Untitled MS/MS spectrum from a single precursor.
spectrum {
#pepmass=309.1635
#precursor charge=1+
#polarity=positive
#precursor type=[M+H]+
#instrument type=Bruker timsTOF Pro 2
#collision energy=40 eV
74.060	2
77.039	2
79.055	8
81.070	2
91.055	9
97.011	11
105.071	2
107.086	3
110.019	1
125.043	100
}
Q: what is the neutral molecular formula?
C16H24N2O2S
Q: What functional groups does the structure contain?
urea; thiophene
Best-matching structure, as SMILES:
Cc1ccc(C(C)NC(=O)NC2CCOC(C3CC3)C2)s1
